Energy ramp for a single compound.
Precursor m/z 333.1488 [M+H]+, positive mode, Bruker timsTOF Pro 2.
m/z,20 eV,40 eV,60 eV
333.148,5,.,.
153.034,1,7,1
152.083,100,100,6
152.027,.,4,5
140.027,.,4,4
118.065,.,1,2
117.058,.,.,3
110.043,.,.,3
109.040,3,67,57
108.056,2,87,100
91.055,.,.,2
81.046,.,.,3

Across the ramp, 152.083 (C7H10N3O+) is the base peak at the low end and 108.056 (C5H6N3+) at the high end.
Q: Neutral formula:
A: C17H21ClN4O
Q: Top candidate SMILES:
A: Cc1cc(C(=O)N2CCN(c3ccc(Cl)cc3)CC2(C)C)[nH]n1
